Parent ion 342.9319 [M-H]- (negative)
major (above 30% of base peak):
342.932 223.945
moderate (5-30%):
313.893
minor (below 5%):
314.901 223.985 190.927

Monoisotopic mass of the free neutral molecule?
343.9401
Suggest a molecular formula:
C10H9BrN4OS2
Exercise: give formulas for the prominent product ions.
313.893 C8H3BrN4OS2-
Output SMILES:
CCSc1nnc(NC(=O)c2cncc(Br)c2)s1
Instrument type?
Orbitrap ID-X
Which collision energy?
NCE 20
